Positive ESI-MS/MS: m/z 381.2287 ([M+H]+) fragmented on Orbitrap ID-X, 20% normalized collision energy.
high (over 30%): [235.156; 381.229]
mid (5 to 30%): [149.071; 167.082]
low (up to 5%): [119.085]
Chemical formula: C22H28N4O2. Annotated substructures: amide, benzene ring, piperazine, pyrazole. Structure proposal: CCC(C(=O)N1CCN(C(=O)c2cc3n(n2)CCCC3)CC1)c1ccccc1.
